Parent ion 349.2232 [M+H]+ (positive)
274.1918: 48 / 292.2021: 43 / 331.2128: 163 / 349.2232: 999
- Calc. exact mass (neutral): 348.2161
- Formulas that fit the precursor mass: C18H28N4O3 (-0.6 ppm), C11H28N10OS (-2.6 ppm), C13H28F4N4O2 (+3.1 ppm); 11 CHNOPSFCl formulas within 5 ppm
- State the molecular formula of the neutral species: C18H28N4O3
- Looking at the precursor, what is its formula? C18H29N4O3+
- Compound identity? N-{[1-(2-hydroxy-2-phenylethyl)piperidin-4-yl]methyl}-2-[(methylcarbamoyl)amino]acetamide
- Proposed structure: c1ccc(C(O)CN2CCC(CNC(=O)CNC(=O)NC)CC2)cc1
- Instrument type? Orbitrap ID-X
- Energy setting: NCE 15
